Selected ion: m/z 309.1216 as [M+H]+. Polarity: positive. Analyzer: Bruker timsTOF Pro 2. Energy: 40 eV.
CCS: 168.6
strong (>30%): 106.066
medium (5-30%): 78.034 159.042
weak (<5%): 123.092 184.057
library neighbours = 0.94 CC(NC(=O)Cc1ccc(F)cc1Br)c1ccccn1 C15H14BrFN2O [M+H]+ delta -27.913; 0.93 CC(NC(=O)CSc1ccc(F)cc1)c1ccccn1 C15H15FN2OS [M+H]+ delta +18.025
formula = C16H15F3N2O
groups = amide, benzene ring, pyridine, trifluoromethyl
smiles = CC(NC(=O)Cc1cccc(C(F)(F)F)c1)c1ccccn1
name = N-[1-(pyridin-2-yl)ethyl]-2-[3-(trifluoromethyl)phenyl]acetamide
